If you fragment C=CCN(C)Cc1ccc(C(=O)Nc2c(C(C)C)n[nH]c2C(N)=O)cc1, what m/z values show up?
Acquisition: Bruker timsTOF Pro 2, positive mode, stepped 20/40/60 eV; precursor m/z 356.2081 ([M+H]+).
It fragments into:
356.2087:25 339.1828:59 338.1985:11 285.1353:37 268.1089:29 240.1139:12 188.1074:30 178.0616:13 167.0929:24 150.0668:100 118.0418:11 90.0471:12
